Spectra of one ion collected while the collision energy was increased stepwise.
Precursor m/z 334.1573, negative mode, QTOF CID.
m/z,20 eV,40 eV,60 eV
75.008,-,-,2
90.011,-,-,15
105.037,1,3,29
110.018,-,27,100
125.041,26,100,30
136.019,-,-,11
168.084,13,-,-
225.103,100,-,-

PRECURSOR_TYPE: [M-H]-
Assign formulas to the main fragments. 168.084 C9H11FNO-; 125.041 C7H6FO-
Assigned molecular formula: C17H22FN3O3
Compound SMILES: c1(C(C)NC(=O)N(C)Cc2c(C)noc2C)ccc(OC)c(F)c1
